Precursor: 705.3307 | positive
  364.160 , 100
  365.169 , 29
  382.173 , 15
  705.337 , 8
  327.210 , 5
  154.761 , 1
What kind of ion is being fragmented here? [2M+Na]+
Molecule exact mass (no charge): 341.1715
Molecular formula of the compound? C17H22F3N3O
Instrument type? Bruker timsTOF Pro 2
Energy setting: 20 eV
Collision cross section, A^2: 239.7
